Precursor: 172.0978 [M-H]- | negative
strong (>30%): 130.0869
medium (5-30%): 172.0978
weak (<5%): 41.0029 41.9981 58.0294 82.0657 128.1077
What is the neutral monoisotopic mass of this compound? 173.1052. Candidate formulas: C8H15NO3 (-0.7 ppm). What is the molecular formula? C8H15NO3. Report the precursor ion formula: C8H14NO3-. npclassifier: Amino acids and Peptides > Small peptides. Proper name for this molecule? N-Acetyl-L-leucine. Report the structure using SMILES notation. C(C(C)C)C(NC(C)=O)C(=O)O. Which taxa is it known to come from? Phaseolus vulgaris, Mus musculus. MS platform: Orbitrap ID-X. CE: stepped or merged NCE 20/30/60.
